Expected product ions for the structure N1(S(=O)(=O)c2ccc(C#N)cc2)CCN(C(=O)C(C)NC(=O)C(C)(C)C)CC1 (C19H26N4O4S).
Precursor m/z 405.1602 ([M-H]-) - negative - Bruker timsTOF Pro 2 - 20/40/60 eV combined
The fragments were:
100.077:4[C5H10NO-] 117.046:22 117.052:3 118.030:3 154.088:22[C8H12NO2-] 165.994:3 165.997:2[C7H4NO2S-] 181.008:20[C7H5N2O2S-] 186.104:13 197.129:51[C10H17N2O2-] 250.066:81 405.160:100[C19H25N4O4S-]
